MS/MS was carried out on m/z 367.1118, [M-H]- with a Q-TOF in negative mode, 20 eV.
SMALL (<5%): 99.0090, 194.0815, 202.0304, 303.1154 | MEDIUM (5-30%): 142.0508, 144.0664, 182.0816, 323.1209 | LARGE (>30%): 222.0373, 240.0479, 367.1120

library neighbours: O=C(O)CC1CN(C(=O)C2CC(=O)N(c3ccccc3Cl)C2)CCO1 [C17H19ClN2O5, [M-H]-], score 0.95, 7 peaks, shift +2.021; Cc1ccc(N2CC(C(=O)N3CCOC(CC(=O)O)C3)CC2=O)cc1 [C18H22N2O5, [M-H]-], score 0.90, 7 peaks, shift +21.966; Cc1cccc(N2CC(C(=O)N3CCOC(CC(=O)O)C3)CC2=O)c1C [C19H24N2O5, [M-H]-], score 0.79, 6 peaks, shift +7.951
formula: C17H18F2N2O5
rdbe: 9
smiles: O=C(O)CC1CN(C(=O)C2CC(=O)N(c3ccc(F)cc3F)C2)CCO1
